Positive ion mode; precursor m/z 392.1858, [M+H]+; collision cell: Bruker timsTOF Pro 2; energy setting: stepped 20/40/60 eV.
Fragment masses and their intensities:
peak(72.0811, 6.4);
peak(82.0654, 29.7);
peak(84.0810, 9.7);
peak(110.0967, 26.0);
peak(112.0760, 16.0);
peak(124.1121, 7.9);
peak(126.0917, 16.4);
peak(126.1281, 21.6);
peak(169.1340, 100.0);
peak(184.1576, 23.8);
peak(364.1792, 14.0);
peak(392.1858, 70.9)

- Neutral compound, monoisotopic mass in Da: 391.1775
- Assign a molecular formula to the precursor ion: C19H27ClN5O2+
- Main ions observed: 169.1340 C9H17N2O+, 126.1281 C8H16N+, 126.0917 C7H12NO+, 110.0967 C7H12N+, 82.0654 C5H8N+
- Which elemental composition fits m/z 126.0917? C7H12NO+
- For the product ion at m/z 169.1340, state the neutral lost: C10H10ClN3O
- Fingerprint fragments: 84.0810 = tetrahydropyridinium (piperidine type)
- From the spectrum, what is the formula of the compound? C19H26ClN5O2
- Count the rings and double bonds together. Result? 9
- Functional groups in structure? amide; methoxy; tertiary amine; benzene ring; piperidine; aryl chloride
- Output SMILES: COc1ccc(Cl)c(-c2cn(CC(=O)NC3CCN(C(C)C)CC3)nn2)c1
